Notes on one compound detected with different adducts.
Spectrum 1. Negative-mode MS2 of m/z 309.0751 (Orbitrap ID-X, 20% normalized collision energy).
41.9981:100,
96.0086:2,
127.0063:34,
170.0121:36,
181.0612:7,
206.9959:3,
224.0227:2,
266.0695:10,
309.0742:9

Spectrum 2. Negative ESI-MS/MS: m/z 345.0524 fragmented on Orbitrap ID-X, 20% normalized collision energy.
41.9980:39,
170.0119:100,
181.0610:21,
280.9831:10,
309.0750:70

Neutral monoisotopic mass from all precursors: 310.0824 from 309.0751 as [M-H]-; 310.0830 from 345.0524 as [M+Cl]-.
1. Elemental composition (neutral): C13H15ClN4O3
2. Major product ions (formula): from the [M-H]- precursor, 266.0695 C12H13ClN3O2-, 181.0612 C8H9N2O3-, 170.0121 C6H5ClN3O-, 127.0063 C5H4ClN2-, 41.9981 CNO-
3. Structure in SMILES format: CC(C)N1C(=O)CC(NC(=O)Nc2cncc(Cl)c2)C1=O
